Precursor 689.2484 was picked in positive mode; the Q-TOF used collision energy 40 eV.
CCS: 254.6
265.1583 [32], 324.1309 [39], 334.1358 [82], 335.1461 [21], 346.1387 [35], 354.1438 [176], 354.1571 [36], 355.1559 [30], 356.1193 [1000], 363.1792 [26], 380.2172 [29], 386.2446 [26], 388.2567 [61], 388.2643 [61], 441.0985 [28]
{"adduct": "[2M+Na]+", "neutral_mass": "333.1289", "formula": "C17H17F2N3O2"}
